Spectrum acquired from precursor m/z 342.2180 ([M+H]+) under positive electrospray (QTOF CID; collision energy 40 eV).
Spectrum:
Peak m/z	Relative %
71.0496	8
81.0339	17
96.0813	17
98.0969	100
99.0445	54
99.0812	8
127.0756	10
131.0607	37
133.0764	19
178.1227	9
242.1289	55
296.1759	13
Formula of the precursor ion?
C20H28N3O2+
Write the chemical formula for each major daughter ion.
242.1289 C14H16N3O+, 99.0445 C5H7O2+, 98.0969 C6H12N+
Which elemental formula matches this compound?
C20H27N3O2
Proposed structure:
O=C(C1CC(OCC)C1)N1CCCC(Cn2cnc3ccccc32)C1
